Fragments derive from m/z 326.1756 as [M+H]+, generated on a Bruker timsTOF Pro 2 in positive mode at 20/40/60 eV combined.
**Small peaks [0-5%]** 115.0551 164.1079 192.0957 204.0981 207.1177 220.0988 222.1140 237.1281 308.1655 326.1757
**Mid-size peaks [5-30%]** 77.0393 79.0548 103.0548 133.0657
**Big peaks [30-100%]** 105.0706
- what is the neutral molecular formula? C20H23NO3
- SMILES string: Cc1ccc(CN(CCO)C(=O)C2OCCc3ccccc32)cc1
